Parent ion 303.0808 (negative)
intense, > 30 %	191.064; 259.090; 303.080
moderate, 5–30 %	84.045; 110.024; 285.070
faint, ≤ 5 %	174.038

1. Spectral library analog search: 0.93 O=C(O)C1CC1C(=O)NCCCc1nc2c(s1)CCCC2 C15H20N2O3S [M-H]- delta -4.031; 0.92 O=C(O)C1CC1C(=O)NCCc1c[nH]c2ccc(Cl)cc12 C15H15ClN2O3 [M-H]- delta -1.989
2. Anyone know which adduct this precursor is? [M-H]-
3. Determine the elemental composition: C15H16N2O3S
4. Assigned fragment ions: 285.070 C15H13N2O2S-, 259.090 C14H15N2OS-, 191.064 C10H11N2S-, 110.024 C5H4NO2-, 84.045 C4H6NO-
5. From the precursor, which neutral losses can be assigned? H2O (water) to 285.070, CO2 (carbon dioxide) to 259.090
6. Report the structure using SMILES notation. O=C(O)C1CC1C(=O)NCCCc1nc2ccccc2s1
7. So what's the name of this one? 2-{[3-(1,3-benzothiazol-2-yl)propyl]carbamoyl}cyclopropane-1-carboxylic acid
8. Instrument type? Bruker timsTOF Pro 2
9. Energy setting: 20 eV
10. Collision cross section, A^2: 185.6
